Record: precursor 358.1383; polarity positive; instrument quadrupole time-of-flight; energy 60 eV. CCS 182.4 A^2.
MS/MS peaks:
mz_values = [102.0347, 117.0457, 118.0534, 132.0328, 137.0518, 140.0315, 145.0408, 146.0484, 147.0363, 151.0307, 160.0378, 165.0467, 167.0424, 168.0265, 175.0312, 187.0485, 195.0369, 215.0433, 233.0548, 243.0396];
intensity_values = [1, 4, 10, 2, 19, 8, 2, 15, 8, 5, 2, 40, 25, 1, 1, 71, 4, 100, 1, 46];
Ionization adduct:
[M+H]+
Which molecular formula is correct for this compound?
C16H18F3N3O3
Structure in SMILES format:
CN(CC1CCCO1)C(=O)c1ccc2c(c1)[nH]c(=O)n2CC(F)(F)F
